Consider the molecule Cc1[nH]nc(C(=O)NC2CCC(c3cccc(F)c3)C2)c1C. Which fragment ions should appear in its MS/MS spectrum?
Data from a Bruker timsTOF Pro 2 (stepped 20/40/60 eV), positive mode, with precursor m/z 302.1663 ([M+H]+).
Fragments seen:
mz,intensity
109.046,9
123.056,100
140.083,10
163.093,2
302.167,18
